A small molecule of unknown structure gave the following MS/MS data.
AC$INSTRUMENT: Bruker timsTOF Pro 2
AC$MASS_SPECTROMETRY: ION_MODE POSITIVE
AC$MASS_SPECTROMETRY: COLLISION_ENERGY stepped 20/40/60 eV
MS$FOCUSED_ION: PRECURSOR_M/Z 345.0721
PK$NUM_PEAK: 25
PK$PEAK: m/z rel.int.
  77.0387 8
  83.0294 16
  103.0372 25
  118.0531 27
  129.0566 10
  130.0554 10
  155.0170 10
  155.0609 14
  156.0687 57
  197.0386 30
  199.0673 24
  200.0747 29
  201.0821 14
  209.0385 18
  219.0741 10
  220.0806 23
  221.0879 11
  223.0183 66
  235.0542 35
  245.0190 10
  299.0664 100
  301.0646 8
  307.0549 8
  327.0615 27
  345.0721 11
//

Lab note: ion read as [M+H]+, so M = 345.0721 - 1.0073 = 344.0648 Da.
Taking C14H14F2N2O4S from the 118 candidates at 10 ppm (+1.7 ppm error, RDBE 8).
Product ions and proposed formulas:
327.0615 C14H13F2N2O3S+, loss of water (H2O)
299.0664 C13H13F2N2O2S+, loss of CH2O2
245.0190 C9H7F2N2O2S+, loss of C5H8O2
221.0879 C12H11F2N2+, loss of C2H4O4S
201.0821 C12H10FN2+, loss of C2H5FO4S
118.0531 C7H6N2+, loss of C7H9F2O4S
83.0294 C5H4F+, loss of C9H11FN2O4S
Product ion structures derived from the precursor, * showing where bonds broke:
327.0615 *C1(C(F)(F)c2nc(-c3ccc(S(C)(=O)=O)cc3)no2)CCC1
Result: 1-{difluoro[3-(4-methanesulfonylphenyl)-1,2,4-oxadiazol-5-yl]methyl}cyclobutan-1-ol | C14H14F2N2O4S | c1(C(F)(F)C2(O)CCC2)nc(-c2ccc(S(C)(=O)=O)cc2)no1
Heads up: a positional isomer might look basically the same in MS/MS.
